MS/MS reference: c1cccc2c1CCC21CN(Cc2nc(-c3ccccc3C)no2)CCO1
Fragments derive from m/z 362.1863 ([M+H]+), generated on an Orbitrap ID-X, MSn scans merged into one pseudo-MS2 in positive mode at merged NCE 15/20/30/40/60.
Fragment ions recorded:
mz <- c(45.0335, 51.0229, 56.0494, 74.0599, 78.0463, 95.0491, 102.0463, 117.0698, 127.0542, 128.0620, 129.0698, 131.0854, 145.0647, 155.0603, 156.0807, 158.0963, 188.1182, 189.1146, 202.1225, 362.1854)
RelativeIntensity <- c(3, 3, 4, 9, 3, 5, 5, 3, 5, 66, 100, 5, 14, 6, 3, 6, 3, 5, 98, 9)
label <- c("C2H5O+", "C4H3+", "C3H6N+", "C3H8NO+", "C6H6+", "C6H7O+", "C8H6+", "C9H9+", "C10H7+", "C10H8+", "C10H9+", "C10H11+", "C10H9O+", "C10H7N2+", "C11H10N+", "C11H12N+", "C11H14N3+", "C12H15NO+", "C13H16NO+", "C22H24N3O2+")
